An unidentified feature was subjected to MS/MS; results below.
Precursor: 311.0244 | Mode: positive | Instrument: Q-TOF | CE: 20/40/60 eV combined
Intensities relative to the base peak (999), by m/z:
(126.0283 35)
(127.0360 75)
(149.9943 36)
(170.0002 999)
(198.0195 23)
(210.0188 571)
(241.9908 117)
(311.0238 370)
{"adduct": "[M+H]+", "formula": "C12H8F2N4S2", "smiles": "Fc1cccc(F)c1-c1csc(CSc2nnc[nH]2)n1"}
